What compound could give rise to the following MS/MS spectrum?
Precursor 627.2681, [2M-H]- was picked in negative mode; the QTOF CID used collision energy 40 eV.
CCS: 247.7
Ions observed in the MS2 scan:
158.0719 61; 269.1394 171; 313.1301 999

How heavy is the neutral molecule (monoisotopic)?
314.1379
What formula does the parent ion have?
C32H35N8O6-
Major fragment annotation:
313.1301 C16H17N4O3-; 158.0719 C9H8N3-
Q: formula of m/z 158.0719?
C9H8N3-
Identify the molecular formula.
C16H18N4O3
Index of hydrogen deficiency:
10
Detected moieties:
carboxylic acid, amide, benzene ring
Structure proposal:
c1cc(C(=O)NC2(C(=O)O)CCCC2)c(C)cc1-n1cncn1
